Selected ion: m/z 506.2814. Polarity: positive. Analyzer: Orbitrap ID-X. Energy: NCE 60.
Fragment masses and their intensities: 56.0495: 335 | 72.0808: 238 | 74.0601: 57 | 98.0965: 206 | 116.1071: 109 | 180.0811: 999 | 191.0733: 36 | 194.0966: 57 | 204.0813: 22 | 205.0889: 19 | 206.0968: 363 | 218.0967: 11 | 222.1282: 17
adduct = [M+H]+
fragments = 206.0968 C15H12N+, 180.0811 C13H10N+, 98.0965 C6H12N+, 72.0808 C4H10N+, 56.0495 C3H6N+
formula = C33H35N3O2
groups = alcohol, secondary amine, benzene ring, indole
smiles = c12ccccc1n(CC(Cn1c3ccccc3c3ccccc31)OCC(O)CNC(C)C)c1ccccc21
